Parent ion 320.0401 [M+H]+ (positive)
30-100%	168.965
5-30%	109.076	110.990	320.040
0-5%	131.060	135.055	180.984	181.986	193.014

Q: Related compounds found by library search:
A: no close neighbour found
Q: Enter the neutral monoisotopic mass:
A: 319.0320
Q: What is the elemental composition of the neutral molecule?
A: C14H14BrN3O
Q: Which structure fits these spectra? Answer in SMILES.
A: c1nc(C)c(C)c(C(=O)NCc2ccc(Br)cc2)n1
Q: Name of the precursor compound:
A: N-[(4-Bromophenyl)methyl]-5,6-dimethylpyrimidine-4-carboxamide
Q: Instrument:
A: Orbitrap ID-X
Q: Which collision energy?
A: 30% (normalized)
